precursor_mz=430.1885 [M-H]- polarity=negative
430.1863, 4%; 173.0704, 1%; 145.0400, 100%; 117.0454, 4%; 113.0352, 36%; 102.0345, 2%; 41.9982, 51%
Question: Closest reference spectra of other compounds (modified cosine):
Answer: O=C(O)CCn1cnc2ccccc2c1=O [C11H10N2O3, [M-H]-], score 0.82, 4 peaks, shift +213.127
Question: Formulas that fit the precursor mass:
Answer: C24H25N5O3 (+0.1 ppm), C20H30FNO8 (+0.5 ppm), C14H32ClFN7O3P (-4.4 ppm); 59 CHNOPSFCl formulas within 5 ppm
Question: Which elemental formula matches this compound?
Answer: C24H25N5O3
Question: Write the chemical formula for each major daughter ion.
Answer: 117.0454 C7H5N2-; 113.0352 C4H5N2O2-; 41.9982 CNO-
Question: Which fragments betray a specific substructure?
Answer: 41.9982 = cyanate
Question: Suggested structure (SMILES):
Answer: CC(NC(=O)C(C)n1cnc2ccccc2c1=O)C(=O)NCCc1c[nH]c2ccccc12
Question: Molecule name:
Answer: (2S)-N-[2-(1H-indol-3-yl)ethyl]-2-[2-(4-oxoquinazolin-3-yl)propanoylamino]propanamide
Question: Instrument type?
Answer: Orbitrap ID-X, MSn scans merged into one pseudo-MS2
Question: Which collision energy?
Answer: stepped or merged NCE 20/30/40/60
